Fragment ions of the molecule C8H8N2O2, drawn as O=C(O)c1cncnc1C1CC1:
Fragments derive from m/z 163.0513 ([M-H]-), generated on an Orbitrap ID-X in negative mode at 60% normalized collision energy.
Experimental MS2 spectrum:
	65.039 / 84
	90.034 / 99 C6H4N-
	93.045 / 654 C5H5N2-
	117.045 / 1000 C7H5N2-
	119.061 / 199 C7H7N2-
